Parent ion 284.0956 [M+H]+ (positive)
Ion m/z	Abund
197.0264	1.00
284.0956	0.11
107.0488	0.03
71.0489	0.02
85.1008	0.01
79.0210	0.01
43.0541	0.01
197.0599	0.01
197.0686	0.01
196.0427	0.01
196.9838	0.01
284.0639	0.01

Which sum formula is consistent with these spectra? C13H17NO4S. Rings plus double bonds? 6. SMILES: Cc1ccc(C(=O)NC2CCOC2)cc1S(C)(=O)=O. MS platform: Orbitrap ID-X. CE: 30% (normalized).
